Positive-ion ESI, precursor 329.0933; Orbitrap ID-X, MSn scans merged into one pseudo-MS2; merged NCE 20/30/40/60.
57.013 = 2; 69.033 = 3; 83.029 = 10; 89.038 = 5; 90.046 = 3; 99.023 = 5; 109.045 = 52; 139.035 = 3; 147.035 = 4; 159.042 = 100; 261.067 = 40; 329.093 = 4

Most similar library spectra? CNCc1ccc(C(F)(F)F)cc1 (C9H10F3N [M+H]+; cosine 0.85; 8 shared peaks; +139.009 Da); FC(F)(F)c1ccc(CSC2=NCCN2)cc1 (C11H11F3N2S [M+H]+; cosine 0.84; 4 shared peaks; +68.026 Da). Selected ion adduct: [M+H]+. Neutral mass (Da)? 328.0857. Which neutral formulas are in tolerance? C15H15F3N2OS (+0.9 ppm), C10H13FN8O2S (-1.8 ppm), C19H17ClO3 (-1.8 ppm), C20H12N2O3 (+3.8 ppm), C14H20ClF3OS (-4.6 ppm); 45 CHNOPSFCl formulas within 5 ppm. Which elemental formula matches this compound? C15H15F3N2OS. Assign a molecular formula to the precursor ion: C15H16F3N2OS+. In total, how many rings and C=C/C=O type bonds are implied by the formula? 8. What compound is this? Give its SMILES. O=C(C1CC1)N1CCN=C1SCc1ccc(C(F)(F)F)cc1. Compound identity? GNF-Pf-2365.
